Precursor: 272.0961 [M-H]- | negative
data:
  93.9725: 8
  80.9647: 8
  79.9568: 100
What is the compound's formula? C12H19NO4S. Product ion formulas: 93.9725 CH2O3S-, 80.9647 HO3S-, 79.9568 O3S-. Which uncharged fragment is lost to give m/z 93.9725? C11H16NO. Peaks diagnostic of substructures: 79.9568 = SO3 radical anion. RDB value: 4. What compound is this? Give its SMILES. CCN(CCCS(=O)(=O)O)c1cccc(OC)c1. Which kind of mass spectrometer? Orbitrap ID-X. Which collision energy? NCE 60%.
